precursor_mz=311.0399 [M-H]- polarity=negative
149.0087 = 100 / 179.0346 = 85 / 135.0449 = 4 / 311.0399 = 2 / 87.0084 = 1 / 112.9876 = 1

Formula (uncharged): C13H12O9. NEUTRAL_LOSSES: C9H6O3 (a caffeoyl unit) to 149.0087. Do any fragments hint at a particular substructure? 179.0346 = caffeate. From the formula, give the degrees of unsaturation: 8. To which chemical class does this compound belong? Phenylpropanoids and polyketides > Cinnamic acids and derivatives > Hydroxycinnamic acids and derivatives. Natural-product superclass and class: Shikimates and Phenylpropanoids > Phenylpropanoids (C6-C3). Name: caftaric acid. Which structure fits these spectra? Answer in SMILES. C(=O)(O)C(O)C(OC(=O)C=Cc1ccc(O)c(O)c1)C(=O)O. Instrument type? Orbitrap ID-X. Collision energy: NCE 15%.
